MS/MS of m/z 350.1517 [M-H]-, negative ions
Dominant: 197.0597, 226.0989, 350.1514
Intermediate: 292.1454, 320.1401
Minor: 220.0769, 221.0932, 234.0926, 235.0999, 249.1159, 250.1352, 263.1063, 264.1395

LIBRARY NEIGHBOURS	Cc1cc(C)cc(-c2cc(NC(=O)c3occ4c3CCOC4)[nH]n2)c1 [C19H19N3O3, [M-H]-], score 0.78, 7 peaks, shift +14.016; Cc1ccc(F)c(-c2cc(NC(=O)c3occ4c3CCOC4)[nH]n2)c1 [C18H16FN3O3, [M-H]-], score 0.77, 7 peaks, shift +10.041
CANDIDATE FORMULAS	C20H21N3O3 (+2.0 ppm), C12H22F5N3O3 (+2.4 ppm), C11H26N7O2PS (-4.7 ppm), C13H18FN9O2 (+6.3 ppm); 51 CHNOPSFCl formulas within 10 ppm
FORMULA	C20H21N3O3
FRAGMENTS	320.1401 C19H18N3O2-, 292.1454 C18H18N3O-, 226.0989 C13H12N3O-
SMILES	CCCc1ccc(-c2cc(NC(=O)c3occ4c3CCOC4)[nH]n2)cc1
INSTRUMENT	Bruker timsTOF Pro 2
COLLISION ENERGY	20/40/60 eV combined
CCS	198.1
